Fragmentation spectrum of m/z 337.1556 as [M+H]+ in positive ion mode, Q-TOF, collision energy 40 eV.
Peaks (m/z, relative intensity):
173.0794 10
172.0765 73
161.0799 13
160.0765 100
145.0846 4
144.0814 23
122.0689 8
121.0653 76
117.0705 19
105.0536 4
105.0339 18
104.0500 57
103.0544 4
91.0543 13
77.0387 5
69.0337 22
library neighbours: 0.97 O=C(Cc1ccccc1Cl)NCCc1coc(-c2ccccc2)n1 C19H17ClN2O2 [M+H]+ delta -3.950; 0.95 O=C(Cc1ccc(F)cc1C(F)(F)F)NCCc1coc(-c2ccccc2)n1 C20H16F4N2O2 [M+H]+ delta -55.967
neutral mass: 336.1474
formula: C20H20N2O3
fragments: 172.0765 C11H10NO+, 160.0765 C10H10NO+, 144.0814 C10H10N+, 121.0653 C8H9O+, 104.0500 C7H6N+
diagnostic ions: 91.0543 = benzyl/tropylium; 77.0387 = phenyl
smiles: COc1cccc(CC(=O)NCCc2coc(-c3ccccc3)n2)c1
